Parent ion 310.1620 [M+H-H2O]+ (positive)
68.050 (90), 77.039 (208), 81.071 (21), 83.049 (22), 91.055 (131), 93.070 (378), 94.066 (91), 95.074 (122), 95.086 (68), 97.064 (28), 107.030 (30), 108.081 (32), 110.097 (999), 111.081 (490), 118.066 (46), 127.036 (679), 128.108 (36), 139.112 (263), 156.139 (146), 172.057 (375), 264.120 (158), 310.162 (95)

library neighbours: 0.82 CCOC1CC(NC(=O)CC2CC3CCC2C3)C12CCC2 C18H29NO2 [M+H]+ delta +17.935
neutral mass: 327.1646
candidate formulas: C12H29N3O3S2 (+0.8 ppm), C17H23F2NO3 (+2.1 ppm), C14H27F2NO3S (-8.2 ppm); 30 CHNOPSFCl formulas within 10 ppm
formula: C17H23F2NO3
fragments: 264.120 C15H16F2NO+; 172.057 C8H8F2NO+; 139.112 C9H15O+; 127.036 C7H5F2+; 111.081 C7H11O+; 110.097 C7H12N+; 93.070 C7H9+; 77.039 C6H5+
neutral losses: C2H6O (ethanol) to 264.120
smiles: CCOC1CC(O)(CNC(=O)Cc2c(F)cccc2F)C1(C)C
instrument: Bruker timsTOF Pro 2
collision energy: stepped 20/40/60 eV
ccs: 166.6
